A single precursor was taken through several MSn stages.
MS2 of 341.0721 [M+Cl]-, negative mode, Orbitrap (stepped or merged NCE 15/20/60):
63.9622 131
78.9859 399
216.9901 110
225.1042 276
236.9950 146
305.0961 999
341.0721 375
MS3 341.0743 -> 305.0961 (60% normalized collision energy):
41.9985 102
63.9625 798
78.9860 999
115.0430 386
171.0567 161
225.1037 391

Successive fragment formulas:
C15H18ClN2O3S- -(ClH)-> C15H17N2O3S-
FORMULA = C15H18N2O3S
SMILES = CS(=O)(=O)C1CCCN(C(=O)c2ccc3cc[nH]c3c2)C1
